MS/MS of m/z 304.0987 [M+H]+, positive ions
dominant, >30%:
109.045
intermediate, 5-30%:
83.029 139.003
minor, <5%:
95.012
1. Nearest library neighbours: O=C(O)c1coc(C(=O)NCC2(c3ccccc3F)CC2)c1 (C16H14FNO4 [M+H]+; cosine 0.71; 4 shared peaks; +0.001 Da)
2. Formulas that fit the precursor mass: C11H18ClN5OS (-2.1 ppm), C16H14FNO4 (+2.4 ppm), C11H24Cl2NO2P (-2.5 ppm), C9H17N7OS2 (-7.2 ppm); 50 CHNOPSFCl formulas within 10 ppm
3. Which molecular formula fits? C16H14FNO4
4. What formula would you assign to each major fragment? 139.003 C6H3O4+; 109.045 C7H6F+
5. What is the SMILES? O=C(O)c1ccc(C(=O)N(Cc2cccc(F)c2)C2CC2)o1
6. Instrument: Bruker timsTOF Pro 2
7. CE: 40 eV
8. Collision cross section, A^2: 167.2
